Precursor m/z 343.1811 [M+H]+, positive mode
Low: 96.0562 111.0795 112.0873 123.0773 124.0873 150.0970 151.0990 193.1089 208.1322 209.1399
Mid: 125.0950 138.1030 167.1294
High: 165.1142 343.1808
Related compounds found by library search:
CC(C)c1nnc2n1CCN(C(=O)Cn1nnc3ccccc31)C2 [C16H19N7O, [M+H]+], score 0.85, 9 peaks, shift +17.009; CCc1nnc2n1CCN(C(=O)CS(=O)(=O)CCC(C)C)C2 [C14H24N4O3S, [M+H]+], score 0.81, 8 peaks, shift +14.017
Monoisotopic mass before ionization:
342.1726
What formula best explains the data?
C15H26N4O3S
How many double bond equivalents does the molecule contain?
5
Detected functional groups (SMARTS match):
amide; sulfone
Top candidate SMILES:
CC(C)CCS(=O)(=O)CC(=O)N1CCn2c(nnc2C(C)C)C1
Can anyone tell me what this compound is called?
2-(3-methylbutanesulfonyl)-1-[3-(propan-2-yl)-5H,6H,7H,8H-[1,2,4]triazolo[4,3-a]pyrazin-7-yl]ethan-1-one
Which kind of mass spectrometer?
Bruker timsTOF Pro 2
Energy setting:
stepped 20/40/60 eV
